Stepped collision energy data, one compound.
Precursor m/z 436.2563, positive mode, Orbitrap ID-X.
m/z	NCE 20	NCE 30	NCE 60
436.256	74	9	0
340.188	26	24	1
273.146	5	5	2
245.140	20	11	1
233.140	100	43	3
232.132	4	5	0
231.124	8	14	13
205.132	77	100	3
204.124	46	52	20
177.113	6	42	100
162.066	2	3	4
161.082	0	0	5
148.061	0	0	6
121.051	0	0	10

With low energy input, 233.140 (C12H17N4O+) is the prominent product ion; with high energy input, 177.113 (C9H13N4+) is.
ADDUCT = [M+H]+
FRAGMENTS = 245.140 C13H17N4O+; 233.140 C12H17N4O+; 231.124 C12H15N4O+; 205.132 C10H15N5+; 204.124 C10H14N5+; 177.113 C9H13N4+
FORMULA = C22H29N9O
SMILES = CN(C(=O)c1ccc(N2CCCC2)nn1)C1CN(c2ccc3nnc(C(C)(C)C)n3n2)C1
